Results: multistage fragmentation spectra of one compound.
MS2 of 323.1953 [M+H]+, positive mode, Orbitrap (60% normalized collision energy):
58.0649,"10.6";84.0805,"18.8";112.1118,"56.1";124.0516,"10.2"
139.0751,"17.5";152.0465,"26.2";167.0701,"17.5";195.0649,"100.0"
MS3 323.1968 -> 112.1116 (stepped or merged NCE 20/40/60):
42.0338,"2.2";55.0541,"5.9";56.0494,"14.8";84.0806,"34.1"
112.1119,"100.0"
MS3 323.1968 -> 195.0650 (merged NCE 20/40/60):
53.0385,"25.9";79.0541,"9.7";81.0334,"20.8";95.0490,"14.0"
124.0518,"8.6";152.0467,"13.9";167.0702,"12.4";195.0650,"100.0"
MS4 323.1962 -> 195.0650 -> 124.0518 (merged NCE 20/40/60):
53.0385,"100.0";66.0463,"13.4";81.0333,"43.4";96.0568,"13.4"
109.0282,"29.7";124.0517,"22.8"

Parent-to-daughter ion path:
C17H27N2O4+ -(C10H13NO4)-> C7H14N+
C17H27N2O4+ -(C7H16N2)-> C10H11O4+ -(C3H3O2)-> C7H8O2+
1. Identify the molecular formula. C17H26N2O4
2. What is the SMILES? CCN1CCCC1CNC(=O)c1cc(OC)c(OC)c(OC)c1
